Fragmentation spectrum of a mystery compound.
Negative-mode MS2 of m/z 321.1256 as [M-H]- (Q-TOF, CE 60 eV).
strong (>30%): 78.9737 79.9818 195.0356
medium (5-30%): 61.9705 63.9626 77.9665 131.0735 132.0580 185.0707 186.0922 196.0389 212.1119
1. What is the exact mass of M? 322.1351
2. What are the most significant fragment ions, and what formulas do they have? 195.0356 C9H9NO2S-; 79.9818 H2NO2S-; 78.9737 HNO2S-
3. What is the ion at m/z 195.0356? C9H9NO2S-
4. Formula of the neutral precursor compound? C16H22N2O3S
5. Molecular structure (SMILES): C=C(C)CN(CC)C(=O)c1cc2c(c(S(N)(=O)=O)c1)CCC2
